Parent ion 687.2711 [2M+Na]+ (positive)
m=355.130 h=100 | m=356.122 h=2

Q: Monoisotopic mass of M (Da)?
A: 332.1404
Q: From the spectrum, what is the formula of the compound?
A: C17H21ClN4O
Q: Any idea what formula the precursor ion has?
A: C34H42Cl2N8NaO2+
Q: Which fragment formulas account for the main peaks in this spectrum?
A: 355.130 C17H21ClN4NaO+
Q: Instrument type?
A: Bruker timsTOF Pro 2
Q: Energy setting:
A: 40 eV
Q: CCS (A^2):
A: 241.8
